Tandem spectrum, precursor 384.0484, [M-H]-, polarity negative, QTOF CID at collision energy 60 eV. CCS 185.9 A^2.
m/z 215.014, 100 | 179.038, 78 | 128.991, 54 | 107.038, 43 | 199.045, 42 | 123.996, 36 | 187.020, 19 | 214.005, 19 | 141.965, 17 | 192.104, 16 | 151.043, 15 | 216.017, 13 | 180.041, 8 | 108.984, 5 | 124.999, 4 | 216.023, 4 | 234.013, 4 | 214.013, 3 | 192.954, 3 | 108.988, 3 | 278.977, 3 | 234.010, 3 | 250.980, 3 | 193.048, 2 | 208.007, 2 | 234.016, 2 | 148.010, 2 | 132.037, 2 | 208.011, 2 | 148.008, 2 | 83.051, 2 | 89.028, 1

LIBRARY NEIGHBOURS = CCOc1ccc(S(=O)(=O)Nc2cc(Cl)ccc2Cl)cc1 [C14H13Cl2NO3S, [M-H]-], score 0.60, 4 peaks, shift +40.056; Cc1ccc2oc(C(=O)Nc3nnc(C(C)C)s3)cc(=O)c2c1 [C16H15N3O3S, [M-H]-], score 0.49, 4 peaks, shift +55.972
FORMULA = C17H17ClFNO4S
SMILES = O=S(=O)(Nc1cccc(OCC2CCCO2)c1)c1ccc(Cl)cc1F
